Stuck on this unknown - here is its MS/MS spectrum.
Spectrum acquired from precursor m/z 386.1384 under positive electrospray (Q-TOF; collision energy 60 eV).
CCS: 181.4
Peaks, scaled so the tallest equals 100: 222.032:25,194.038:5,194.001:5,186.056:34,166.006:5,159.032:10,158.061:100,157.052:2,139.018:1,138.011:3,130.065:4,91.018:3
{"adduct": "[M+H]+", "formula": "C19H20ClN5O2", "smiles": "O=C(c1ccc(Cl)c(N2CCCC2=O)c1)N1CCN(c2cnccn2)CC1", "name": "1-{2-chloro-5-[4-(pyrazin-2-yl)piperazine-1-carbonyl]phenyl}pyrrolidin-2-one"}
